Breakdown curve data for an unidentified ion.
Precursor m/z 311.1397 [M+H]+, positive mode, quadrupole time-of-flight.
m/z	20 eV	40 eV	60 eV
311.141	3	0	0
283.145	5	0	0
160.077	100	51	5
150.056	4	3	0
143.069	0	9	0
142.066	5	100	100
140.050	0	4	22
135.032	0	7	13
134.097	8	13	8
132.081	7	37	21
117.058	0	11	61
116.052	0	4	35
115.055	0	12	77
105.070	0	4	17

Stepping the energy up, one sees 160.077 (C10H10NO+) lose its lead to 142.066 (C10H8N+).
FORMULA	C18H18N2O3
SMILES	COc1ccccc1NC(=O)C(=O)N1CCc2c(C)cccc21
